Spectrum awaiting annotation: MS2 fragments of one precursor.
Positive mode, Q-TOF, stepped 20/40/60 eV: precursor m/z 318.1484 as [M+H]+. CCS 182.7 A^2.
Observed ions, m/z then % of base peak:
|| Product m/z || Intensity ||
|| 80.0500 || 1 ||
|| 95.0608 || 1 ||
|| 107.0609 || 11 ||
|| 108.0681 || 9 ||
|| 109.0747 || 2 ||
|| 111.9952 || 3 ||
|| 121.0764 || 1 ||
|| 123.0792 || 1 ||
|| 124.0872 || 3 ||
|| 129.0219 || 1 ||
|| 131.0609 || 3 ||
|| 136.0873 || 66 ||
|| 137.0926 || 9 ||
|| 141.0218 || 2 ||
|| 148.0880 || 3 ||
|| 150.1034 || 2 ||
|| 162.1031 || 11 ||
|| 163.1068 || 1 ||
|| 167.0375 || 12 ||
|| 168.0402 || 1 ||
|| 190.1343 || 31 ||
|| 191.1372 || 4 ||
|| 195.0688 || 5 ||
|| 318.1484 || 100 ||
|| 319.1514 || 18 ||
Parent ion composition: C16H21ClN5+
Peak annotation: 195.0688 C10H12ClN2+; 190.1343 C11H16N3+; 167.0375 C8H8ClN2+; 162.1031 C9H12N3+; 136.0873 C7H10N3+; 108.0681 C6H8N2+; 107.0609 C6H7N2+
Proposed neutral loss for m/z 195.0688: C6H9N3
Formula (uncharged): C16H20ClN5
What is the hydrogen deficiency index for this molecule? 9
Which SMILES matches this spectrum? Cc1cc(N2CCC(Nc3ncccc3Cl)CC2)nc(C)n1
